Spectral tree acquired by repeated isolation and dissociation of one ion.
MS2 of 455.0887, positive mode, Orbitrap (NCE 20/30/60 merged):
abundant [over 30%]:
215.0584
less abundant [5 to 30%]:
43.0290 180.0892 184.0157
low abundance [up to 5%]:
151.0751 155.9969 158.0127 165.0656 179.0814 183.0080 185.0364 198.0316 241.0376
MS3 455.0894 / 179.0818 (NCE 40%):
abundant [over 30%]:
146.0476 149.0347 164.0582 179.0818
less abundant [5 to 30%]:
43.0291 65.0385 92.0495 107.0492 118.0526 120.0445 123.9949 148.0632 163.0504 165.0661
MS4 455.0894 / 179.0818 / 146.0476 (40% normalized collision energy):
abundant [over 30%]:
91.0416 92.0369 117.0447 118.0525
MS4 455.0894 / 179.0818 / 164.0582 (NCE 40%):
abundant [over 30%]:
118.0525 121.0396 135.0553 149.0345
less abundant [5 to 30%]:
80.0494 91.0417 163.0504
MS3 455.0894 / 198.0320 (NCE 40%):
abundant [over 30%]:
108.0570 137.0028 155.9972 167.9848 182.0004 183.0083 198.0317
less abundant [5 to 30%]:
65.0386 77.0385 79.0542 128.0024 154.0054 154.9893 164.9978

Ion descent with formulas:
C19H21Cl2N4O5+, minus C10H10Cl2N2O3 gives C9H11N2O2+, minus CH5O gives C8H6N2O+
C19H21Cl2N4O5+, minus C10H10Cl2N2O3 gives C9H11N2O2+, minus CH3 gives C8H8N2O2+
C19H21Cl2N4O5+, minus C10H12ClN3O3 gives C9H9ClNO2+
1. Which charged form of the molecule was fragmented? [M+H]+
2. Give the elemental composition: C19H20Cl2N4O5
3. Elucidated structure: COc1cc(C=NNC(=O)NN=Cc2cc(Cl)c(OC)c(OC)c2)cc(Cl)c1OC
